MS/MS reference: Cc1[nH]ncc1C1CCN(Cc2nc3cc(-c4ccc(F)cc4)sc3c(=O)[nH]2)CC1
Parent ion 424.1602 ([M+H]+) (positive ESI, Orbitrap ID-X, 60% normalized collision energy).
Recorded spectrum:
135.0916 ... 100 = C8H11N2+
70.0649 ... 67 = C4H8N+
44.0493 ... 23 = C2H6N+
178.1341 ... 17 = C10H16N3+
107.0602 ... 16 = C6H7N2+
95.0601 ... 3 = C5H7N2+
42.0337 ... 3 = C2H4N+
94.0649 ... 3 = C6H8N+
